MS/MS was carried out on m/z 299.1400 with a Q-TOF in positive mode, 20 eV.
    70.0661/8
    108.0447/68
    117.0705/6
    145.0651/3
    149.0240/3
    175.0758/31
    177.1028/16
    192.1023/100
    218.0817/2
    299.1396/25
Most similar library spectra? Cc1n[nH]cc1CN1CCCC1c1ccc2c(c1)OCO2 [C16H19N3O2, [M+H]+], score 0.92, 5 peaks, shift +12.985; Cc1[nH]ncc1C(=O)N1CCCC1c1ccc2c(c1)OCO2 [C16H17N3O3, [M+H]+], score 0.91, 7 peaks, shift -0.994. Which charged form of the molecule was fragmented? [M+H]+. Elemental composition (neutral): C17H18N2O3. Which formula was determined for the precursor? C17H19N2O3+. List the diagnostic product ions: 70.0661 = pyrrolinium (proline/pyrrolidine immonium). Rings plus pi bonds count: 10. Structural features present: amide; benzene ring; pyrrolidine. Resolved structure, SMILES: O1COc2ccc(C3CCCN3C(=O)c3[nH]ccc3C)cc21.
